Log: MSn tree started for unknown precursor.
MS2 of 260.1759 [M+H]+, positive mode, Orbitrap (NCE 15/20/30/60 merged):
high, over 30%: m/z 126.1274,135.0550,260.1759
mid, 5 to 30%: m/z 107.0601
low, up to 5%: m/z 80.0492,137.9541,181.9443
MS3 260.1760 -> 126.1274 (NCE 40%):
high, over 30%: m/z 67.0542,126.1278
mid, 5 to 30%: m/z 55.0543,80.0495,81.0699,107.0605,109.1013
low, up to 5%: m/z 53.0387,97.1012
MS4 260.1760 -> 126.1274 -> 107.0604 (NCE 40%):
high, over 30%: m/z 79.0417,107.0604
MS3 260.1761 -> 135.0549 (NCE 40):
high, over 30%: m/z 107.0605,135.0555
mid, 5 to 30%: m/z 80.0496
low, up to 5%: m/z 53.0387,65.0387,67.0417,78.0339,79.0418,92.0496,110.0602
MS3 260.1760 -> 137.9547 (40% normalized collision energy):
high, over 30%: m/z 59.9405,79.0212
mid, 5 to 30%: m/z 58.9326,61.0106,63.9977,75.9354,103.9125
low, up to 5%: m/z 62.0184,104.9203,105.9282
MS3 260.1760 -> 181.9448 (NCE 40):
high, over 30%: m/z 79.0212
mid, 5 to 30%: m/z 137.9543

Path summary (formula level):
C15H22N3O+ -(C7H6N2O)-> C8H16N+
C15H22N3O+ -(C8H15N)-> C7H7N2O+
- What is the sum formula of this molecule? C15H21N3O
- Identify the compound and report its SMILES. Cc1ccncc1NC(=O)N1CCC2(CCCC2)C1
